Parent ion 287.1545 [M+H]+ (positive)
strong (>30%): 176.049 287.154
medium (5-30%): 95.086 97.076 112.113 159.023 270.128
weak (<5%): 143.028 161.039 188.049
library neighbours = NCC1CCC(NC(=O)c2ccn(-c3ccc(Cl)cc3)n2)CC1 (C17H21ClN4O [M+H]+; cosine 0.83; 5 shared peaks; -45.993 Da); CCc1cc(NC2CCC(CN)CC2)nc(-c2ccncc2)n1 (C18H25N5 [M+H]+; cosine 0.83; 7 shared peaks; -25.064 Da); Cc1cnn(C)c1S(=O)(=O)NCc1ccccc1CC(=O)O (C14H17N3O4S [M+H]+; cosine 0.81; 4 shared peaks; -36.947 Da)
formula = C12H22N4O2S
rdbe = 4
smiles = Cc1nc(S(=O)(=O)NC2CCCCC2CN)cn1C
instrument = Bruker timsTOF Pro 2
collision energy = 20 eV
ccs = 167.1
